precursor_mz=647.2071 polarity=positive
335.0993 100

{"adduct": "[2M+Na]+", "formula": "C15H15F3N2O2", "precursor_ion": "C30H30F6N4NaO4+", "instrument": "Bruker timsTOF Pro 2", "collision_energy": "60 eV", "ccs": "248.9"}
